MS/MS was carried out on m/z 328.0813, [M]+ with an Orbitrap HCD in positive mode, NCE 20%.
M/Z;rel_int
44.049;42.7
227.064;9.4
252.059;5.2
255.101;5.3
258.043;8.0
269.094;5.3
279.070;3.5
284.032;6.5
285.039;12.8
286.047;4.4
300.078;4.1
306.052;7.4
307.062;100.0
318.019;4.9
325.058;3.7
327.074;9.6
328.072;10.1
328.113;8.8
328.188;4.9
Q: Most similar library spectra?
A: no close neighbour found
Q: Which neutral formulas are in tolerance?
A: C16H16N4S2 (+0.6 ppm), C21H10F2N2 (+2.0 ppm), C13H9FN8O2 (-4.3 ppm); 38 CHNOPSFCl formulas within 5 ppm
Q: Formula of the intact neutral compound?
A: C16H16N4S2
Q: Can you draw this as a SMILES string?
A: c1ccccc1Nc1[nH]c(=S)nc2sc3c(c12)CCN(C)C3
Q: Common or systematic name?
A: 4-anilino-7-methyl-5,6,7,8-tetrahydropyrido[4',3':4,5]thieno[2,3-d]pyrimidine-2(1H)-thione
